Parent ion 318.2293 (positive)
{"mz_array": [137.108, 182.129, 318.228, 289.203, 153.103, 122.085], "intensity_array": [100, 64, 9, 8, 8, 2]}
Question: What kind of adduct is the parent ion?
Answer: [M+H]+
Question: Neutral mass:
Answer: 317.2216
Question: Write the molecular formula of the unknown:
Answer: C17H27N5O
Question: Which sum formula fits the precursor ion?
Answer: C17H28N5O+
Question: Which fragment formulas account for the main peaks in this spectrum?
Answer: 289.203 C16H25N4O+, 182.129 C9H16N3O+, 137.108 C8H13N2+
Question: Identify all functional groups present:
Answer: secondary amine; pyrazole
Question: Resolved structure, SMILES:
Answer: Cn1nccc1C1OCCC1CNCc1c[nH]nc1C(C)(C)C
Question: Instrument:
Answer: Bruker timsTOF Pro 2
Question: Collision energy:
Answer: 20 eV
Question: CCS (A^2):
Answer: 179.4
